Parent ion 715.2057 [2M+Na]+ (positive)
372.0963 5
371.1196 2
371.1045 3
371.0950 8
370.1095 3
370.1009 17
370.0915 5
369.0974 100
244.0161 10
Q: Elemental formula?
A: C18H19ClN2O3
Q: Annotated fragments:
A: 369.0974 C18H19ClN2NaO3+
Q: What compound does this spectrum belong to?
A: 1-(6-chloro-2-methylquinoline-8-carbonyl)-6-methylpiperidine-3-carboxylic acid
Q: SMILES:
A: Cc1ccc2cc(Cl)cc(C(=O)N3CC(C(=O)O)CCC3C)c2n1
Q: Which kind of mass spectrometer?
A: Bruker timsTOF Pro 2
Q: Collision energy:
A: 60 eV
Q: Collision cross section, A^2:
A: 256.5
